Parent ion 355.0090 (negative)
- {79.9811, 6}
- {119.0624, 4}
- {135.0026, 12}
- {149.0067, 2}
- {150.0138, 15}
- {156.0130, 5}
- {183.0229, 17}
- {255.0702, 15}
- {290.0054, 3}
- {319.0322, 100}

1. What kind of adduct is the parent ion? [M+Cl]-
2. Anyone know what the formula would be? C13H12N4O2S2
3. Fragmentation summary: 319.0322 C13H11N4O2S2-; 183.0229 C7H7N2O2S-; 156.0130 C6H6NO2S-; 150.0138 C6H4N3S-; 135.0026 C6H3N2S-; 79.9811 H2NO2S-
4. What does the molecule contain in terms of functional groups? sulfonamide, benzene ring, thiophene, pyrimidine
5. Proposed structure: NS(=O)(=O)c1cccc(CNc2ncnc3ccsc23)c1
6. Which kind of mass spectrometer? Bruker timsTOF Pro 2
7. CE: 40 eV
8. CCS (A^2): 175.7
